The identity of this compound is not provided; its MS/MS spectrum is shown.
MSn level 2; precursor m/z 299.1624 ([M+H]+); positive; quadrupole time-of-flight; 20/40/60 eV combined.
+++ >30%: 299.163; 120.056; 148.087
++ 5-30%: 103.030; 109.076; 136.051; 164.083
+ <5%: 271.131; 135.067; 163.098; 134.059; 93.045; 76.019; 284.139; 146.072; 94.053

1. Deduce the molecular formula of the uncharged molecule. C15H18N6O
2. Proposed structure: CCNc1ccc(-c2noc(C(C)c3cnn(C)c3)n2)cn1
